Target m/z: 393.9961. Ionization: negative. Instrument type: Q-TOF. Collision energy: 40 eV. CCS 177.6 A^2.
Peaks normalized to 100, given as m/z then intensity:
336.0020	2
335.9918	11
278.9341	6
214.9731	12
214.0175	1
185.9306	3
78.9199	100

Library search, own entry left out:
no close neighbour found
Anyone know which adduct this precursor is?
[M-H]-
Monoisotopic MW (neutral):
395.0038
What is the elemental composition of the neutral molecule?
C13H18BrNO6S
Name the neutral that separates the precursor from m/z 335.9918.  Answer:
C2H2O2
Can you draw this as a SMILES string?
COc1cc(S(=O)(=O)N(CC(=O)O)C(C)C)c(OC)cc1Br
